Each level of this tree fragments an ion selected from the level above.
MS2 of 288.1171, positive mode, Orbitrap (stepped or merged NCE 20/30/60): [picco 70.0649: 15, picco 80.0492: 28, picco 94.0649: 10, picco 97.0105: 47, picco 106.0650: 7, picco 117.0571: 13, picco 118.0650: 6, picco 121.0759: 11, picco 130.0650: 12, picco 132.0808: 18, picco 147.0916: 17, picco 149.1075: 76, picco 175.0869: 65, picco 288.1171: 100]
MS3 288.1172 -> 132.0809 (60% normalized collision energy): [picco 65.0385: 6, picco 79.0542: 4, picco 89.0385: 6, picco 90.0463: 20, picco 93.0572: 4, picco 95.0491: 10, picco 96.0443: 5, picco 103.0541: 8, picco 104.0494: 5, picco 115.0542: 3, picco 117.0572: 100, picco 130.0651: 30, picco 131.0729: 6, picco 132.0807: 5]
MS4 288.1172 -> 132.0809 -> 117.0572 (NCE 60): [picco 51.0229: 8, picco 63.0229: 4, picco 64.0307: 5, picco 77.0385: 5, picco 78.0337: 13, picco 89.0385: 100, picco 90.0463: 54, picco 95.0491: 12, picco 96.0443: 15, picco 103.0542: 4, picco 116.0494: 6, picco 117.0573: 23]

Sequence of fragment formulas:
C15H18N3OS+ -(C6H8N2OS)-> C9H10N+ -(CH3)-> C8H7N+
{"adduct": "[M+H]+", "formula": "C15H17N3OS", "smiles": "N1(C(=O)NCc2ccsc2)CCCC1c1cccnc1"}
